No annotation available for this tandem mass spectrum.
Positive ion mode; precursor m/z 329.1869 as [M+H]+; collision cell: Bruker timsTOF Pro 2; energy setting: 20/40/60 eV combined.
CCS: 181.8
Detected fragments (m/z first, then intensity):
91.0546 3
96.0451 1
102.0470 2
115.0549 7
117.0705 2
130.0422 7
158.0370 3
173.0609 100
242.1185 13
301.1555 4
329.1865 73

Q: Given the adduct [M+H]+, what is the neutral mass? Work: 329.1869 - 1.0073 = 328.1796 Da.
Formula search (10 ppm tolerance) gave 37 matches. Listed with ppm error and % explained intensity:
C12H24N8OS +0.7 ppm, 100%
C19H24N2O3 +2.8 ppm, 100%
C14H25ClN6O +5.4 ppm, 95%
Tie-break: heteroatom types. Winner C19H24N2O3 (+2.8 ppm, RDBE 9); runner-up C12H24N8OS needs more element kinds.
Can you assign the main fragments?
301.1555 C17H21N2O3+, loss of ethylene (C2H4)
242.1185 C15H16NO2+, loss of C4H9NO
173.0609 C11H9O2+, loss of C8H16N2O
130.0422 C9H6O+, loss of C10H19N2O2
115.0549 C9H7+, loss of C10H18N2O3
Putative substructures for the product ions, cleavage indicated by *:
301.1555 *c1ccc2occ(C(=O)N3CCC(N4CCC(O)C4)C3)c2c1
242.1185 *C1CCN(C(=O)c2coc3ccc(CC)cc23)C1
173.0609 *C(=O)c1coc2ccc(CC)cc12
130.0422 *Cc1ccc2occ(*)c2c1
The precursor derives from 1'-(5-ethyl-1-benzofuran-3-carbonyl)-[1,3'-bipyrrolidin]-3-ol (C19H24N2O3), SMILES C1C(N2CCC(O)C2)CCN1C(=O)c1coc2ccc(CC)cc12.
